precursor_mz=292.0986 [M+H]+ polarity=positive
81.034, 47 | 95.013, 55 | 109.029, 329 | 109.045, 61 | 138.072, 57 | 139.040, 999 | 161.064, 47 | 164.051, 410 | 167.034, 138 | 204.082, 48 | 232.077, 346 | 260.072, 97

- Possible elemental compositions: C8H20ClFN3O3P (-0.6 ppm), C10H17F4NO2S (-1.0 ppm), C12H15F2NO5 (-1.7 ppm), C15H14FNO4 (+2.2 ppm), C11H13N7OS (+3.8 ppm); 36 CHNOPSFCl formulas within 10 ppm
- What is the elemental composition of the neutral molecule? C15H14FNO4
- Parent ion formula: C15H15FNO4+
- Elucidated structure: COC(=O)Cc1occc1C(=O)Nc1ccc(C)c(F)c1
- Which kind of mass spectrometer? Bruker timsTOF Pro 2
- CE: stepped 20/40/60 eV
- CCS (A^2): 165.8
